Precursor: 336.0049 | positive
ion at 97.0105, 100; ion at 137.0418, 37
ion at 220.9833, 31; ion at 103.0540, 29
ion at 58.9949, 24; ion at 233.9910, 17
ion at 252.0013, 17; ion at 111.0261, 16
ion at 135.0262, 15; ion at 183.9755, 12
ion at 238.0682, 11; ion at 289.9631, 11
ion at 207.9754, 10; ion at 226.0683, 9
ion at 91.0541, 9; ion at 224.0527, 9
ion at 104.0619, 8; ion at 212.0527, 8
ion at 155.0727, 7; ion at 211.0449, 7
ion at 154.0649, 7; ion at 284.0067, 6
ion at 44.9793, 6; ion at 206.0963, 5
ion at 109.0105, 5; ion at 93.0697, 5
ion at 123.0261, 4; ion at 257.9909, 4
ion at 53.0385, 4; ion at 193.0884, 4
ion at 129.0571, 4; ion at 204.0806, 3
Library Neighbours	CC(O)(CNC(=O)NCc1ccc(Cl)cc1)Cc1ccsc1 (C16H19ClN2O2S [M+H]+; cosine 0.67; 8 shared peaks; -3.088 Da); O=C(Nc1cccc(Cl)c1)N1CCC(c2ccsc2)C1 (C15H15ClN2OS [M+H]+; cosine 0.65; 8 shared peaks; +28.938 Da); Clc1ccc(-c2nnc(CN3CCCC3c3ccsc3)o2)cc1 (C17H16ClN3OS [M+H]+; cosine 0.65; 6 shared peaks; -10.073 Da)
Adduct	[M+H]+
Formula	C15H14BrNOS
Fragments	220.9833 C10H8BrN+; 137.0418 C8H9S+; 97.0105 C5H5S+
Rdbe	9
Smiles	c1(C2Nc3ccc(Br)cc3C3OCCC23)cccs1
Instrument	Orbitrap ID-X
Collision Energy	NCE 60%
